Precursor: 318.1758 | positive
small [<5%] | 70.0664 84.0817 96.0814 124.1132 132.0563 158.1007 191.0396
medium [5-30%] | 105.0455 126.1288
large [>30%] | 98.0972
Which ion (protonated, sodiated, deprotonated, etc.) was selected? [M+H]+. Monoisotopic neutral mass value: 317.1674. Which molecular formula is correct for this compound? C16H23N5S. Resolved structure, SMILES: C1CCCCN1CCCSc1nnc(-c2cccnc2)n1C. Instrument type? Bruker timsTOF Pro 2. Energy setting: 60 eV. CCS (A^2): 178.0.
